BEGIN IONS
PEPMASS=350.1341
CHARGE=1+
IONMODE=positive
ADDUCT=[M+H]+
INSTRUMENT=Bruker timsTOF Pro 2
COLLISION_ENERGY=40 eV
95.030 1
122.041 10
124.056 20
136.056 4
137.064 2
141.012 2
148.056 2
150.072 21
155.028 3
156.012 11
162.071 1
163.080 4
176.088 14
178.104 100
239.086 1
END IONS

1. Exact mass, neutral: 349.1260
2. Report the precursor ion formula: C17H21FN3O2S+
3. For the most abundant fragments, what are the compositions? 178.104 C11H13FN+, 150.072 C9H9FN+, 124.056 C7H7FN+
4. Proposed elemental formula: C17H20FN3O2S
5. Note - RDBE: 9
6. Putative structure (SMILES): COCc1nc(C(=O)NC2CCN(c3ccc(F)cc3)CC2)cs1
